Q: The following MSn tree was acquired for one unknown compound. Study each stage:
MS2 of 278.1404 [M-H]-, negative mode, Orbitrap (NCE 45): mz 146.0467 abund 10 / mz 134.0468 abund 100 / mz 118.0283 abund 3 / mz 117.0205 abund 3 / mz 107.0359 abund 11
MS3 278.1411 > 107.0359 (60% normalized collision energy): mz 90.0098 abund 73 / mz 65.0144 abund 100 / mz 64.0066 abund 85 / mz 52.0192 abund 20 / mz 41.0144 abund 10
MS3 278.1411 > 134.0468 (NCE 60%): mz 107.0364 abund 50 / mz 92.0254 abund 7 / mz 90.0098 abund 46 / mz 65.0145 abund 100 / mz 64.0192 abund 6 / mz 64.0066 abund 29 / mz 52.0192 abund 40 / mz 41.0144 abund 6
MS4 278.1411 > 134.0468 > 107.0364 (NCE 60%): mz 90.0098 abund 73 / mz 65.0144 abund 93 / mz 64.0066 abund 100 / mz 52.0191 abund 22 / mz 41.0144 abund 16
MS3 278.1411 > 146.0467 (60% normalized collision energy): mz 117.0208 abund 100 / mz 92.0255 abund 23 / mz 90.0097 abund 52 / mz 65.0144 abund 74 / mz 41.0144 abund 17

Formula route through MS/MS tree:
C16H16N5- -(C11H12)-> C5H4N5- -(CHN)-> C4H3N4-
C16H16N5- -(C10H12)-> C6H4N5-
1. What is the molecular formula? C16H17N5
2. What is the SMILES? c1(NCC2CCCc3ccccc32)ncnc2[nH]ncc12
